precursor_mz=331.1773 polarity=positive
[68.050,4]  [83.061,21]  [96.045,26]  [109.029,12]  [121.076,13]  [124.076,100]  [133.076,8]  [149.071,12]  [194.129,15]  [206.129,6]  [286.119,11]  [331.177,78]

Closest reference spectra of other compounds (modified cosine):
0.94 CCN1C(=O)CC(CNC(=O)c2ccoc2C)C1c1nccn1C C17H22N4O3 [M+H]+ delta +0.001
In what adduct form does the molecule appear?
[M+H]+
Determine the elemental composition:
C17H22N4O3
Functional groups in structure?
amide; lactam; furan; imidazole
What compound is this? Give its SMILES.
CCN1C(=O)CC(CNC(=O)c2ccc(C)o2)C1c1nccn1C
MS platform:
Bruker timsTOF Pro 2
CE:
stepped 20/40/60 eV
Collision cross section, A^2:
179.0
